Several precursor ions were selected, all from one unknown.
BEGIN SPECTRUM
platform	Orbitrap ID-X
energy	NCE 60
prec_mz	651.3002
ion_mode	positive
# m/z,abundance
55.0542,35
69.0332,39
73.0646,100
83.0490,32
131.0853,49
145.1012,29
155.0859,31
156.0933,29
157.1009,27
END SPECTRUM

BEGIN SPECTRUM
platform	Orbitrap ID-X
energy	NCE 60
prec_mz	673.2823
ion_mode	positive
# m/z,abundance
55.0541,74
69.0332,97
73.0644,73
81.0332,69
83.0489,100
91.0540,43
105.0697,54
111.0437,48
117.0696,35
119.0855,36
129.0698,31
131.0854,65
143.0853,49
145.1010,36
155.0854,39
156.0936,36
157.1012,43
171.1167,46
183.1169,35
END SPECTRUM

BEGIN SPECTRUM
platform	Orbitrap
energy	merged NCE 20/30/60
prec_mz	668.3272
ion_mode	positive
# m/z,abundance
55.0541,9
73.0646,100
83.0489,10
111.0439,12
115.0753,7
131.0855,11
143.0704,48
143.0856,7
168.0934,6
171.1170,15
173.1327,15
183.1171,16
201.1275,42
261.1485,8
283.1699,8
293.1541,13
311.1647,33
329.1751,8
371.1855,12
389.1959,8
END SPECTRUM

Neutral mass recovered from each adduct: 650.2929 from 651.3002 as [M+H]+, 650.2931 from 673.2823 as [M+Na]+, 650.2934 from 668.3272 as [M+NH4]+.
Q: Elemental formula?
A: C33H46O13
Q: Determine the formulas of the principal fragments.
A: from the [M+H]+ precursor, 131.0853 C10H11+; 83.0490 C5H7O+; 73.0646 C4H9O+; 69.0332 C4H5O+; 55.0542 C4H7+
Q: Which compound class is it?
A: Organic acids and derivatives > Carboxylic acids and derivatives > Pentacarboxylic acids and derivatives
Q: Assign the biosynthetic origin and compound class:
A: Terpenoids / Diterpenoids / Colensane and Clerodane diterpenoids
Q: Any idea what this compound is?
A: Clerodendrin b acetate
Q: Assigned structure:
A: O=C(C)OC1CC(C)C(C)(C2CC3C=COC3O2)C2CC(OC(C)=O)C(OC(=O)C(C)(CC)OC(C)=O)C3(CO3)C12COC(C)=O
